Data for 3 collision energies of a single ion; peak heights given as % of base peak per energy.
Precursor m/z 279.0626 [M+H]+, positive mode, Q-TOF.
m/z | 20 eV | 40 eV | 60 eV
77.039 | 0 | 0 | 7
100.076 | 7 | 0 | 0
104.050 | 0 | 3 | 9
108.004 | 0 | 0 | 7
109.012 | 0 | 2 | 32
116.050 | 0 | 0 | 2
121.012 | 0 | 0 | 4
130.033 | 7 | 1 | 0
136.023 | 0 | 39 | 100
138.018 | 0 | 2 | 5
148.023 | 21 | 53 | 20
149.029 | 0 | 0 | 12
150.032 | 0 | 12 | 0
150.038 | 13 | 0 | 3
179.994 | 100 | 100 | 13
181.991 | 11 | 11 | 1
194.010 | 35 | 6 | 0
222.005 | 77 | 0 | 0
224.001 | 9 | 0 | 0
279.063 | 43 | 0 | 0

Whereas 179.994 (C8H6NS2+) is the most intense fragment under gentle conditions, 136.023 (C7H6NS+) prevails under harsh ones.
FRAGMENTS	222.005 C10H8NOS2+; 194.010 C9H8NS2+; 179.994 C8H6NS2+; 150.038 C8H8NS+; 149.029 C8H7NS+; 148.023 C8H6NS+; 136.023 C7H6NS+
FORMULA	C13H14N2OS2
SMILES	C=CCNC(=O)CSCc1nc2ccccc2s1
